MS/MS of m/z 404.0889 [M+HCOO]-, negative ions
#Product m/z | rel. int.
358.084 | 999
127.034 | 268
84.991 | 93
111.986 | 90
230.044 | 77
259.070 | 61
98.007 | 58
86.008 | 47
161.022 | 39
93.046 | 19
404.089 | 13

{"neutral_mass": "359.0915", "formula": "C15H16F3N3O2S", "precursor_ion": "C16H17F3N3O4S-", "fragments": "358.084 C15H15F3N3O2S-, 259.070 C11H10F3N2O2-, 161.022 C7H4F3O-, 127.034 C5H7N2S-, 98.007 C4H4NS-, 84.991 CF3O-", "neutral_losses": "CH2O2 (formic acid from the adduct) to 358.084", "smiles": "Cc1ncc(CNC(=O)NC(C)c2ccc(OC(F)(F)F)cc2)s1", "instrument": "Bruker timsTOF Pro 2", "collision_energy": "stepped 20/40/60 eV", "ccs": "192.7"}
